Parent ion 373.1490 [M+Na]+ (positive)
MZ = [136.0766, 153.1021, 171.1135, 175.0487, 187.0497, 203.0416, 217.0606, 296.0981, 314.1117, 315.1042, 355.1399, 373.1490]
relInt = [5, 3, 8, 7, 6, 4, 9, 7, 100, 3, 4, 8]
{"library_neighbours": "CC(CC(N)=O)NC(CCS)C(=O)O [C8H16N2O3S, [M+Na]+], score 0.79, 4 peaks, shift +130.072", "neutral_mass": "350.1590", "formula": "C16H22N4O5", "neutral_losses": "H2O (water) to 355.1399", "groups": "ester; amide; alcohol; methoxy; tertiary amine; pyridine; piperidine", "smiles": "C(C(=O)Nc1cccc(C(=O)OC)n1)N1CCCC(O)(CC(N)=O)C1", "name": "methyl 6-{2-[3-(carbamoylmethyl)-3-hydroxypiperidin-1-yl]acetamido}pyridine-2-carboxylate", "instrument": "Bruker timsTOF Pro 2", "collision_energy": "40 eV", "ccs": "182.0"}
